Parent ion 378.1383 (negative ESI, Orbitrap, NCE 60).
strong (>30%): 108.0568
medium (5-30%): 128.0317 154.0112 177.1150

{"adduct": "[M+HCOO]-", "candidate_formulas": "C16H17F2N5O (-0.1 ppm), C9H25FN5O3PS (+0.4 ppm), C8H19ClF3N9 (-0.9 ppm), C16H25F2NS2 (+1.3 ppm), C13H23F4NO2S (+4.6 ppm); 24 CHNOPSFCl formulas within 5 ppm", "formula": "C16H17F2N5O", "smiles": "Cc1ccc(N2CCN(C(=O)Nc3cc(F)cc(F)c3)CC2)nn1"}
